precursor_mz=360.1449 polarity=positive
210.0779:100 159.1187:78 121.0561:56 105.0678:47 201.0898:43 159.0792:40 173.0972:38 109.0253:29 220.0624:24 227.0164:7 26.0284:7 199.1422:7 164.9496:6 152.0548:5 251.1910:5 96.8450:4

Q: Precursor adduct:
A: [M+H]+
Q: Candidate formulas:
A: C13H27Cl2N3O4 (-0.7 ppm), C10H23FN5O6P (+1.7 ppm), C11H19FN9O2P (-2.0 ppm), C19H21NO6 (+2.0 ppm), C10H24ClFN7O2P (-7.1 ppm); 69 CHNOPSFCl formulas within 10 ppm
Q: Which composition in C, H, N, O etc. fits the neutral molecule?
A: C19H21NO6
Q: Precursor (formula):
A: C19H22NO6+
Q: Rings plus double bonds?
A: 10
Q: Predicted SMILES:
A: c1cc(COc2ccc(C)cc2C)oc1C(=O)N1CCOCC1C(=O)O
Q: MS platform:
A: Bruker timsTOF Pro 2
Q: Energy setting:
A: 40 eV
Q: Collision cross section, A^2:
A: 265.5
